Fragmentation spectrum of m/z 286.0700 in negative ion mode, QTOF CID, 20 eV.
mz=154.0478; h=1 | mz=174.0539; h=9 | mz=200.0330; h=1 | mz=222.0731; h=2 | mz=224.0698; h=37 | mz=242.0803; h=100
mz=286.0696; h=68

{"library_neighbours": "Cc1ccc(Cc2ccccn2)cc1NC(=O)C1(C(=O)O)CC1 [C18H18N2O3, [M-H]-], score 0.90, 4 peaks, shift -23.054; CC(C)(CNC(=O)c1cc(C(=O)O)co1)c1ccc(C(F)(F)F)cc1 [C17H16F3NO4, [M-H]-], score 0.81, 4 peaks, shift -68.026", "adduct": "[M-H]-", "formula": "C13H12F3NO3", "fragments": "242.0803 C12H11F3NO-, 224.0698 C12H9F3N-, 174.0539 C8H7F3N-", "smiles": "c1(NC(=O)C2CC2C(=O)O)cccc(C(F)(F)F)c1C"}
